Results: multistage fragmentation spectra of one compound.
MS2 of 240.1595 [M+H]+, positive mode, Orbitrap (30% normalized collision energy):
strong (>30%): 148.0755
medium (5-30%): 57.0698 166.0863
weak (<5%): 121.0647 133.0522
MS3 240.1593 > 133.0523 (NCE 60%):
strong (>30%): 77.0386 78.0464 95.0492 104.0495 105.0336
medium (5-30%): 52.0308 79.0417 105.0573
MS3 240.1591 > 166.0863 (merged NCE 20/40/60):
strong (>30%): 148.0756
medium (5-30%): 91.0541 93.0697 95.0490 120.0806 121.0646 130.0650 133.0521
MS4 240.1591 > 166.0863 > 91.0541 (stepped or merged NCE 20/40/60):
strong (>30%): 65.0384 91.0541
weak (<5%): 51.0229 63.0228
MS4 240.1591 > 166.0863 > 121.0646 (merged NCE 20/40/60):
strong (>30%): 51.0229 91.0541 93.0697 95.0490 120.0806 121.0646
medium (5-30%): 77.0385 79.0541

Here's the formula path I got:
C13H22NO3+ -(C5H15O2)-> C8H7NO+
C13H22NO3+ -(C4H10O)-> C9H12NO2+ -(C2H5NO2)-> C7H7+
C13H22NO3+ -(C4H10O)-> C9H12NO2+ -(CH3NO)-> C8H9O+
Q: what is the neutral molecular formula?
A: C13H21NO3
Q: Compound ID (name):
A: Salbutamol
Q: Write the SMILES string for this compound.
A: CC(C)(C)NCC(O)c1ccc(O)c(CO)c1
